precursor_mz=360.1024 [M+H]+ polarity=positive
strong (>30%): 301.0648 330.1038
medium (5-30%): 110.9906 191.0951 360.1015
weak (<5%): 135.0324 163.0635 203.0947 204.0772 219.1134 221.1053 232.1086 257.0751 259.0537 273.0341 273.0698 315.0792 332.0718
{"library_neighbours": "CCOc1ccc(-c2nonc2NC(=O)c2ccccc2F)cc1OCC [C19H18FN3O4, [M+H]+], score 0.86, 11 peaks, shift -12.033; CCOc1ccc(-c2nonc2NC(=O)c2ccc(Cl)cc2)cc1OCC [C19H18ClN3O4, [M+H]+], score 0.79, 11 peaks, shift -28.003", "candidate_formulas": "C9H19ClFN7O3S (+2.4 ppm), C11H16F3N3O7 (+3.0 ppm), C17H17N3O4S (+3.2 ppm), C22H17NO2S (-8.0 ppm); 104 CHNOPSFCl formulas within 10 ppm", "formula": "C17H17N3O4S", "precursor_ion": "C17H18N3O4S+", "smiles": "CCOc1ccc(-c2nonc2NC(=O)c2cccs2)cc1OCC", "instrument": "Bruker timsTOF Pro 2", "collision_energy": "20 eV", "ccs": "185.8"}
